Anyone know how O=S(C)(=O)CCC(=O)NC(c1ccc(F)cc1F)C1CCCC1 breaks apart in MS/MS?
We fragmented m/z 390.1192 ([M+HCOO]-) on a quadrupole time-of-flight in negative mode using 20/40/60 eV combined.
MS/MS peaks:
mz 63.9621 | h 0.09 | label O2S-; mz 78.9859 | h 0.61 | label CH3O2S-; mz 98.9891 | h 0.03; mz 98.9933 | h 0.04; mz 218.0955 | h 0.03
mz 344.1140 | h 1.00 | label C16H20F2NO3S-
CCS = 188.3
